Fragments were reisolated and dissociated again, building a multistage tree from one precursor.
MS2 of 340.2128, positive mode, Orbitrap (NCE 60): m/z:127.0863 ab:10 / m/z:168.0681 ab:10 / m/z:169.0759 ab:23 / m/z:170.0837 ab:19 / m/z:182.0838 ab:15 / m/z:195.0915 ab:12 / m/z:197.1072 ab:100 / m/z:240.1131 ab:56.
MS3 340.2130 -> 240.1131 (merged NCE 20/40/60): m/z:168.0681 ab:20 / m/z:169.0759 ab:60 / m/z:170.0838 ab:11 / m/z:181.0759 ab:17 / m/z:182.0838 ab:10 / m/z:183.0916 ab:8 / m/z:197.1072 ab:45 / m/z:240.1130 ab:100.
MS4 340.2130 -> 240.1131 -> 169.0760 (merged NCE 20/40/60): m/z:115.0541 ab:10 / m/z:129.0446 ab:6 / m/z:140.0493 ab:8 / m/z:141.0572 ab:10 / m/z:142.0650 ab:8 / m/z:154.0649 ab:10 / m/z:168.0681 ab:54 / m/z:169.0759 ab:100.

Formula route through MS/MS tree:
C19H26N5O+ -(C5H12N2)-> C14H14N3O+ -(C3H5NO)-> C11H9N2+
{"adduct": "[M+H]+", "formula": "C19H25N5O", "smiles": "c1cc2cccnc2nc1C1CCN(C(=O)N2CCN(C)CC2)CC1"}
